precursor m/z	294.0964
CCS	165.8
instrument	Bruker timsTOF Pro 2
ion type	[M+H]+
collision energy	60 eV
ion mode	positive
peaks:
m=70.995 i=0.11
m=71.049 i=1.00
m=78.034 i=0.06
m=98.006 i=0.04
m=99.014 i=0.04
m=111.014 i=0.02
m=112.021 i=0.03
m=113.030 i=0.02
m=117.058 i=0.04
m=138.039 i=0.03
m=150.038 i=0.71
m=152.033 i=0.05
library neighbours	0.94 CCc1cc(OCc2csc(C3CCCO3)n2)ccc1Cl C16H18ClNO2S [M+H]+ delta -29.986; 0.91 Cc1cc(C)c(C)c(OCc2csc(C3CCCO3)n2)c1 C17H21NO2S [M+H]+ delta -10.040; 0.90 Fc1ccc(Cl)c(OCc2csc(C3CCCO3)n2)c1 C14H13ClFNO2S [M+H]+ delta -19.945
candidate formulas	C15H16FNO2S (+1.9 ppm), C12H15ClF3N3 (-5.2 ppm), C15H19NOS2 (-5.7 ppm), C6H15F3N5O3P (+9.1 ppm); 35 CHNOPSFCl formulas within 10 ppm
formula	C15H16FNO2S
smiles	Cc1ccc(OCc2csc(C3CCCO3)n2)cc1F
name	4-[(3-fluoro-4-methylphenoxy)methyl]-2-(oxolan-2-yl)-1,3-thiazole
